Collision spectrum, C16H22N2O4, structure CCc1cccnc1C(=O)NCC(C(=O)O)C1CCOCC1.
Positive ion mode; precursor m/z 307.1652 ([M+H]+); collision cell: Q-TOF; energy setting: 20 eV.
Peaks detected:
67.0534, 3; 93.0699, 3; 95.0493, 53; 95.0855, 11; 97.0652, 3; 106.0651, 4; 134.0612, 5; 139.0758, 100; 151.0874, 2; 152.0709, 2; 157.0861, 5; 163.0871, 45; 289.1550, 42; 307.1658, 42.
Ion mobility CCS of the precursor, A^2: 172.8
